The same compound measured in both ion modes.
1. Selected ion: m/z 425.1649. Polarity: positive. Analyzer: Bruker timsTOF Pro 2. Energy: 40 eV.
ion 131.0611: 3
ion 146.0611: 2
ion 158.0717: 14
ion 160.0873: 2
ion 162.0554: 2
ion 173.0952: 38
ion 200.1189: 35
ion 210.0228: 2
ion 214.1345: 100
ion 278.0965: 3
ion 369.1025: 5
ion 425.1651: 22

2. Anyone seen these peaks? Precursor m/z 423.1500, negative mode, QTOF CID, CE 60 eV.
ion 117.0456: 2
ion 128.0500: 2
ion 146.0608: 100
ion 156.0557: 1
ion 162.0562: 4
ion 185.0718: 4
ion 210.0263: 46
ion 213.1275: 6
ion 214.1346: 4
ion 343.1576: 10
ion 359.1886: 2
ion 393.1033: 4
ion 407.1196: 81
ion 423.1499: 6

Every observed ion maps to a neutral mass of 424.1576 from 425.1649 as [M+H]+; 424.1573 from 423.1500 as [M-H]-.
Question: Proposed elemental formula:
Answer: C22H24N4O3S
Question: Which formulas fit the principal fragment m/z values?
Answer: from the [M+H]+ precursor, 369.1025 C18H17N4O3S+, 214.1345 C13H16N3+, 200.1189 C12H14N3+, 158.0717 C9H8N3+
Question: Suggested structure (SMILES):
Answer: CC(C)(C)c1cc(NS(=O)(=O)c2ccc3c(c2)CCC(=O)N3)n(-c2ccccc2)n1
